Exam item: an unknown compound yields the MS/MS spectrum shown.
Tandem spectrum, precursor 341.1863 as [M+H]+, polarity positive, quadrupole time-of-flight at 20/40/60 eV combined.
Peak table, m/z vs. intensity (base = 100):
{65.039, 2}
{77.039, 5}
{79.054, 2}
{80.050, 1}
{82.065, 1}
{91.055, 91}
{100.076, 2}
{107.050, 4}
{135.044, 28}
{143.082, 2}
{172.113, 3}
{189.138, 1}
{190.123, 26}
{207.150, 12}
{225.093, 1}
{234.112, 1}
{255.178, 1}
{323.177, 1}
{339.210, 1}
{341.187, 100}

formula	C20H24N2O3
groups	amide, phenol, alcohol, tertiary amine, benzene ring, pyrrolidine
smiles	Cc1ccc(C(=O)NCC2CC(O)CN2Cc2ccccc2)c(O)c1
